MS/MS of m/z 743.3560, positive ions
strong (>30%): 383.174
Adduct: [2M+Na]+
Neutral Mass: 360.1838
Formula: C23H24N2O2
Fragments: 383.174 C23H24N2NaO2+
Rdbe: 13
Instrument: Bruker timsTOF Pro 2
Collision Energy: 20 eV
Ccs: 273.2
